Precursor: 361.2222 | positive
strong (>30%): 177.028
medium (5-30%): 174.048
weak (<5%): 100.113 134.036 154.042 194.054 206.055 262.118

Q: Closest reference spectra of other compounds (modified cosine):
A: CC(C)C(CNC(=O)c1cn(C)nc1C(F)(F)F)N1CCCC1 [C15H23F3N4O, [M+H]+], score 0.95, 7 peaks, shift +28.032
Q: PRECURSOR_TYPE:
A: [M+H]+
Q: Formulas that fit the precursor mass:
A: C12H25FN10O2 (+0.9 ppm), C17H27F3N4O (+3.4 ppm), C19H33FO3S (+4.1 ppm); 31 CHNOPSFCl formulas within 10 ppm
Q: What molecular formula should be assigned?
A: C17H27F3N4O
Q: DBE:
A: 5
Q: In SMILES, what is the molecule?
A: CC(C)C(CNC(=O)c1cn(C)nc1C(F)(F)F)N1CCCCCC1
Q: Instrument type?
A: Bruker timsTOF Pro 2
Q: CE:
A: 40 eV
Q: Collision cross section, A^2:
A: 182.6
